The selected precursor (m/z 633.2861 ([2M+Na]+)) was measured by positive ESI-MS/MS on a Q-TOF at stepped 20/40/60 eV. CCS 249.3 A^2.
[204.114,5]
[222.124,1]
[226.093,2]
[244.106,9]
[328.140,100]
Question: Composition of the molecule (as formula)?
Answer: C14H19N5O3
Question: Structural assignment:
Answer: CCc1cc(O)nc(CN2CC(O)CC2c2nc(C)no2)n1
